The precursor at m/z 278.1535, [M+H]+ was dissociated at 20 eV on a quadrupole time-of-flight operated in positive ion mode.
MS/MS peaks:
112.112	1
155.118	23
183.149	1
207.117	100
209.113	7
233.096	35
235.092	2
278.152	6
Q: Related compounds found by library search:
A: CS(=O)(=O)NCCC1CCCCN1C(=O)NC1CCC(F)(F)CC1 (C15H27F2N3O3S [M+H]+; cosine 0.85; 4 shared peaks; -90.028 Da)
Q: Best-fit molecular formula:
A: C11H23N3O3S
Q: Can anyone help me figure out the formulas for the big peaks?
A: 233.096 C9H17N2O3S+, 207.117 C8H19N2O2S+, 155.118 C8H15N2O+
Q: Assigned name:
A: N-ethyl-2-(2-methanesulfonamidoethyl)piperidine-1-carboxamide
Q: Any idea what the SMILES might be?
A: CCNC(=O)N1CCCCC1CCNS(C)(=O)=O
